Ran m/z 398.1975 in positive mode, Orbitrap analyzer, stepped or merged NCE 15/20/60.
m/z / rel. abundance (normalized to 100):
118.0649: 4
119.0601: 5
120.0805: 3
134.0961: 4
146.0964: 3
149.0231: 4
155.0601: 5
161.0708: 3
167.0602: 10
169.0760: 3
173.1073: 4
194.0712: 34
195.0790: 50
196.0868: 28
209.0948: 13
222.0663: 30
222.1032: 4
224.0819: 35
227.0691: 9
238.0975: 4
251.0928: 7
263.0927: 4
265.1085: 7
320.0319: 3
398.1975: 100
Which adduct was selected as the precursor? [M+H]+
Formula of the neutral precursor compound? C24H23N5O
Parent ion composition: C24H24N5O+
Identify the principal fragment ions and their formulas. 224.0819 C13H10N3O+; 195.0790 C12H9N3+; 194.0712 C12H8N3+
Connectivity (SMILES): Cc1ccccc1N1CCN(C(=O)c2ccc(-n3cnc4ccccc43)nc2)CC1
Compound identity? 1-{5-[4-(2-methylphenyl)piperazine-1-carbonyl]pyridin-2-yl}-1H-1,3-benzodiazole
